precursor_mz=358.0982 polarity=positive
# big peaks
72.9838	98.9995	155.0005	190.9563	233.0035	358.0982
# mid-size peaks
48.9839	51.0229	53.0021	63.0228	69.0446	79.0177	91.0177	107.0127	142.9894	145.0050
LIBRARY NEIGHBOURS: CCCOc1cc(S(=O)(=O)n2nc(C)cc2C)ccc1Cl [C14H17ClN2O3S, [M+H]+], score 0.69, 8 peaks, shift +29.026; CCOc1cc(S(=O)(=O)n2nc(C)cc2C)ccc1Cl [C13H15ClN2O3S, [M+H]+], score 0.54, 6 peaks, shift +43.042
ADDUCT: [M+H]+
CANDIDATE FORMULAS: C15H20ClN3O3S (-1.3 ppm), C12H14F2N7O2P (-1.5 ppm), C10H20ClF4N3O2S (+2.3 ppm); 51 CHNOPSFCl formulas within 5 ppm
FORMULA: C15H20ClN3O3S
FRAGMENTS: 233.0035 C9H10ClO3S+; 190.9563 C6H4ClO3S+; 98.9995 C5H4Cl+
SMILES: CCCOc1cc(S(=O)(=O)NCCCn2ccnc2)ccc1Cl
INSTRUMENT: Orbitrap ID-X, MSn scans merged into one pseudo-MS2
COLLISION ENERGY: NCE 20/40/45/60 merged
